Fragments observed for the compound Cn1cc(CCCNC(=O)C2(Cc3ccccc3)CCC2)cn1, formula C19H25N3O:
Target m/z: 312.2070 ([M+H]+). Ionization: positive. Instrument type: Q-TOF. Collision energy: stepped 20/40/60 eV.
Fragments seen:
67.054  4
91.054  100
95.061  9
115.054  6
117.070  11
145.102  61
173.096  2
312.207  32
